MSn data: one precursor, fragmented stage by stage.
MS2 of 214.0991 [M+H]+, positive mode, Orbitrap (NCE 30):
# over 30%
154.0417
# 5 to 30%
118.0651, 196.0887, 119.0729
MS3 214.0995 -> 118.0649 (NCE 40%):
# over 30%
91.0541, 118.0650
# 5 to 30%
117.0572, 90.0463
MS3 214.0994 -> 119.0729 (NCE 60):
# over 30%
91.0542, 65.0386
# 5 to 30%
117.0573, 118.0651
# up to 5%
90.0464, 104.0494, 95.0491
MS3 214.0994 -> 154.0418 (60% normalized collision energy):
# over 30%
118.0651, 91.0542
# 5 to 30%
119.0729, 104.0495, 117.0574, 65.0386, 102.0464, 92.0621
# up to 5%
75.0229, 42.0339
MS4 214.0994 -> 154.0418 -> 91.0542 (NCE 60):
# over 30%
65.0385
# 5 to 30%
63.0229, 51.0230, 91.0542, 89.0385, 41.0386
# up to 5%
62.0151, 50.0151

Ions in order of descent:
C11H17ClNO+ -(C3H9ClO)-> C8H8N+
C11H17ClNO+ -(C3H8ClO)-> C8H9N+
C11H17ClNO+ -(C3H8O)-> C8H9ClN+ -(CH2ClN)-> C7H7+
FORMULA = C11H16ClNO
CLASS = Benzene and substituted derivatives / Halobenzenes
SMILES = CC(C)NCC(O)c1ccccc1Cl
NAME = Clorprenaline
